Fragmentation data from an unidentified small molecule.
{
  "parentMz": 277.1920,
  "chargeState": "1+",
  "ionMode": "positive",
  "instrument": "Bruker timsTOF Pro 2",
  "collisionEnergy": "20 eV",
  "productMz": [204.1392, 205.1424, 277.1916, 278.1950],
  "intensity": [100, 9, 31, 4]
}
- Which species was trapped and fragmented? [M+H]+
- Proposed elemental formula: C16H24N2O2
- Can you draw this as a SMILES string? CNC(=O)CCN1CCC(c2ccc(OC)cc2)CC1
